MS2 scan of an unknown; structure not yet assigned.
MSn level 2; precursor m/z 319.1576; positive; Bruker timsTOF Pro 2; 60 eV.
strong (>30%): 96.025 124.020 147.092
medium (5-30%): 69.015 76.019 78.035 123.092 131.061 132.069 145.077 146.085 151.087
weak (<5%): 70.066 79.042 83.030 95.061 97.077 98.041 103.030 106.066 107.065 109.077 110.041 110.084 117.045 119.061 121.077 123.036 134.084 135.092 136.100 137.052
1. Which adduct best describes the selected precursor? [M+H]+
2. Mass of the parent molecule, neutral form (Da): 318.1492
3. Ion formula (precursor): C16H20FN4O2+
4. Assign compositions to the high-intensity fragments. 137.052 C7H6FN2+; 135.092 C8H11N2+; 132.069 C8H8N2+; 124.020 C6H3FNO+; 96.025 C5H3FN+; 70.066 C4H8N+
5. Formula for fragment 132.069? C8H8N2+
6. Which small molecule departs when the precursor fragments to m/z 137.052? C9H14N2O2
7. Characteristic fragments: 70.066 = pyrrolinium (proline/pyrrolidine immonium)
8. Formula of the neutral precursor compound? C16H19FN4O2
9. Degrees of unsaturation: 9
10. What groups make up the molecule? amide; methoxy; pyridine; pyrrolidine; imidazole; aryl fluoride
11. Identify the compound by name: 4-[(2S,4R)-2-(4,5-dimethyl-1H-imidazol-2-yl)-4-methoxypyrrolidine-1-carbonyl]-3-fluoropyridine
12. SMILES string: COC1CC(c2nc(C)c(C)[nH]2)N(C(=O)c2ccncc2F)C1
